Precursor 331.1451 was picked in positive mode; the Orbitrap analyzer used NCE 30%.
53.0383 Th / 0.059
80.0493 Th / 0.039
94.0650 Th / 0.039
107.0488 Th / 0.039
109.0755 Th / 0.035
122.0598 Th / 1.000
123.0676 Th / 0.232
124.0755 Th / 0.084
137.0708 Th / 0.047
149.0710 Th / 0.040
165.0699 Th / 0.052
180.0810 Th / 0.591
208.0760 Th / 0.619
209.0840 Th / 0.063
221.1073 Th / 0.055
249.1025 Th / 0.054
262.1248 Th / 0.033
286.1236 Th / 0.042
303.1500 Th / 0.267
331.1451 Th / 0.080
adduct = [M+H-H2O]+
candidate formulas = C21H20N2O3 (+2.9 ppm), C18H24ClF3O (+4.6 ppm), C13H24N4O5S (+4.7 ppm); 34 CHNOPSFCl formulas within 5 ppm
formula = C21H20N2O3
precursor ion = C21H19N2O2+
groups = amide; alcohol; benzene ring; furan
smiles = c1ccccc1C(O)(C(=O)NN=C(C)c1ccc(C)o1)c1ccccc1
